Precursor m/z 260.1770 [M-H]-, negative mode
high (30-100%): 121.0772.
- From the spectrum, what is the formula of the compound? C15H23N3O
- Which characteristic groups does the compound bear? urea, pyridine
- What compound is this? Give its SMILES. CC(C)(NC(=O)Nc1ccc(C)nc1C)C1CCC1
- MS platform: Bruker timsTOF Pro 2
- Which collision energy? 20/40/60 eV combined
- CCS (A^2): 180.8
